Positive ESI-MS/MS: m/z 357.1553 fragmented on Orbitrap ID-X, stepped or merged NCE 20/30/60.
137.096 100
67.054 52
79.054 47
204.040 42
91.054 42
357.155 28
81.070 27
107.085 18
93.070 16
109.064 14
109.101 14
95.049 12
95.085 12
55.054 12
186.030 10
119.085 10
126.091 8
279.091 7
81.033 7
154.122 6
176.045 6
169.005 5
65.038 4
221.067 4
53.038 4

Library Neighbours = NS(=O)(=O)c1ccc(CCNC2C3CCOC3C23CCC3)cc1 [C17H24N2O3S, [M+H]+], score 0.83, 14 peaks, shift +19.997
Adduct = [M+H]+
Neutral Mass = 356.1485
Candidate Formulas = C16H28ClF2O2P (-0.9 ppm), C18H20N4O4 (-1.2 ppm), C18H23ClF2N2O (+3.7 ppm), C12H26Cl2N6O2 (-3.9 ppm); 37 CHNOPSFCl formulas within 5 ppm
Formula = C18H20N4O4
Smiles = O=C(NC1C2CCOC2C12CCC2)c1cc(C)c2c(=O)[nH]c(=O)[nH]c2n1
